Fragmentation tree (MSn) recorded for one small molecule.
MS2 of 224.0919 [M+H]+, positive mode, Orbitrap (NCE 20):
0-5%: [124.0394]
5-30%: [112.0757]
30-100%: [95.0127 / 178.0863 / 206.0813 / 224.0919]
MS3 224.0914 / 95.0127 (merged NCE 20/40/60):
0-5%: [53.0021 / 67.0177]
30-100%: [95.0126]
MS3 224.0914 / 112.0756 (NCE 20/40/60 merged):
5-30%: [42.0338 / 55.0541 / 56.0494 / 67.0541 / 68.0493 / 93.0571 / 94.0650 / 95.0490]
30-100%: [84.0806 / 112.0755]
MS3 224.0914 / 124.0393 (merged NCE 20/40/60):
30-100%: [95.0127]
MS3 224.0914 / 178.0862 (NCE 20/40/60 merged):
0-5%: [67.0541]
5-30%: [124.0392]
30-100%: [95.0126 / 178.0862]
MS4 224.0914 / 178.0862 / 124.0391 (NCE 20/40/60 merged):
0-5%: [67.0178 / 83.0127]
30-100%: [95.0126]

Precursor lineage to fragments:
C11H14NO4+, minus C6H11NO2 gives C5H3O2+
C11H14NO4+, minus C5H4O3 gives C6H10NO+
C11H14NO4+, minus C5H8O2 gives C6H6NO2+
C11H14NO4+, minus CH2O2 gives C10H12NO2+, minus C4H6 gives C6H6NO2+
Deduce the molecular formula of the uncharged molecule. C11H13NO4
Propose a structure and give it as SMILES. O=C(O)C1CCN(C(=O)c2ccco2)CC1
